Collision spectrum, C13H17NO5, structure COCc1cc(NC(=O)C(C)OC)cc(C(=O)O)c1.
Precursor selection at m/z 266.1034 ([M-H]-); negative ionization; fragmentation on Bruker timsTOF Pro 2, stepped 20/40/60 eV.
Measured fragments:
30-100%	222.1135 [C12H16NO3-]
5-30%	102.0562 [C4H8NO2-]; 190.0869 [C11H12NO2-]; 266.1035 [C13H16NO5-]
0-5%	70.0303 [C3H4NO-]; 136.0764 [C8H10NO-]
CCS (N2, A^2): 173.8
